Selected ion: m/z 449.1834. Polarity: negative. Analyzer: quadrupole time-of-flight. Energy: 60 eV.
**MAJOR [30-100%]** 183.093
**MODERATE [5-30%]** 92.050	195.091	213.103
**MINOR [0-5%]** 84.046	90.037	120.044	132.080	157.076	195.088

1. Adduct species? [M+HCOO]-
2. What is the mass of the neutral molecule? 404.1848
3. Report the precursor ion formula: C24H25N4O5-
4. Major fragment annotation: 213.103 C13H13N2O-; 195.091 C13H11N2-; 183.093 C12H11N2-; 92.050 C6H6N-
5. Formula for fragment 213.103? C13H13N2O-
6. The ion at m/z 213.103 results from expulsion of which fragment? C11H12N2O4
7. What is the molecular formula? C23H24N4O3
8. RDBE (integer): 14
9. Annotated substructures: amide; benzene ring; pyrazole
10. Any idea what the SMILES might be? CC(=O)Nc1ccc(CNC(=O)C2CCOC2c2cnn(-c3ccccc3)c2)cc1
